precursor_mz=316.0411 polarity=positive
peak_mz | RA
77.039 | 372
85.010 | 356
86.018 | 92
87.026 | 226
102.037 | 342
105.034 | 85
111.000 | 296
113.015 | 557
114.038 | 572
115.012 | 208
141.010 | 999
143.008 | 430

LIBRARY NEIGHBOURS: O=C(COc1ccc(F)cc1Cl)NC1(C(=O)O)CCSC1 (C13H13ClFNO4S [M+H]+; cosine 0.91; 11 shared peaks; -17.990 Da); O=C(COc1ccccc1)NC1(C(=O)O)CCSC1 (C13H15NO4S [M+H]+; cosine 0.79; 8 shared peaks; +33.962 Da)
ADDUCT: [M+H]+
FORMULA: C13H14ClNO4S
FRAGMENTS: 141.010 C7H6ClO+; 114.038 C5H8NS+; 113.015 C6H6Cl+; 111.000 C6H4Cl+; 102.037 C4H8NS+; 87.026 C4H7S+; 85.010 C4H5S+; 77.039 C6H5+
GROUPS: carboxylic acid; amide; thioether; benzene ring; aryl chloride
SMILES: O=C(COc1ccccc1Cl)NC1(C(=O)O)CCSC1
NAME: 3-[2-(2-chlorophenoxy)acetamido]thiolane-3-carboxylic acid
INSTRUMENT: Bruker timsTOF Pro 2
COLLISION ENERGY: 40 eV
CCS: 166.2
